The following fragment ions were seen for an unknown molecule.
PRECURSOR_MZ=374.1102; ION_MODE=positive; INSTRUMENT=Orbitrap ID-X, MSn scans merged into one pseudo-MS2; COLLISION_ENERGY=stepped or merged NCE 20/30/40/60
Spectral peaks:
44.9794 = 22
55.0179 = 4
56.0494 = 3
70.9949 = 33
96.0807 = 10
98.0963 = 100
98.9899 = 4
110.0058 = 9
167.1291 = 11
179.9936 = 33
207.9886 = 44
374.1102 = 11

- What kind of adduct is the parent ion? [M+H]+
- What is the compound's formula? C17H19N5OS2
- Any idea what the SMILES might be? O=C(Cc1csc(-c2cccs2)n1)N1CCC(Cn2ccnn2)CC1
